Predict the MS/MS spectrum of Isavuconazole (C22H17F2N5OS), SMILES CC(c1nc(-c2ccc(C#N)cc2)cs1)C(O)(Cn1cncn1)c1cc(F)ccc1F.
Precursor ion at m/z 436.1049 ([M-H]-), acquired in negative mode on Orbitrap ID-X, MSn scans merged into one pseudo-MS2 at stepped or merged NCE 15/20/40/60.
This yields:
strong (>30%): 93.014 [C6H2F-] 108.020 [C4H2N3O-] 113.021 [C6H3F2-] 202.042 213.048 [C12H9N2S-] 222.048
medium (5-30%): 65.014 [C3HN2-] 65.998 68.025 [C2H2N3-] 73.008 [C6H-] 80.025 [C3H2N3-] 85.011 119.030 120.025 174.047 [C9H5FN3-] 198.025
